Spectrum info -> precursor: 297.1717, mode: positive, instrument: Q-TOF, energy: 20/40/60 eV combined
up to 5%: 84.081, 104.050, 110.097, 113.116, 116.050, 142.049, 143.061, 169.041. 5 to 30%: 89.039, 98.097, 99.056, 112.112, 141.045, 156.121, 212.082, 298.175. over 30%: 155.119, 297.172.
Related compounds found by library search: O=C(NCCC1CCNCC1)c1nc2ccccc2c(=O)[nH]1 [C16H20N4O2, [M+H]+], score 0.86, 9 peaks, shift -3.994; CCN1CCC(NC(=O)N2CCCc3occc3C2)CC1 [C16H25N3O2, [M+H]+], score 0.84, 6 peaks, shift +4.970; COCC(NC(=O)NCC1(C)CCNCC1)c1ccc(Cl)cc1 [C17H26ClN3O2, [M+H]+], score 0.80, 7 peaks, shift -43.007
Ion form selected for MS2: [M+H]+
Formula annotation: C17H20N4O
Known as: 2-phenyl-5-{[2-(piperidin-1-yl)ethyl]amino}-1,3-oxazole-4-carbonitrile
2D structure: N#Cc1nc(-c2ccccc2)oc1NCCN1CCCCC1
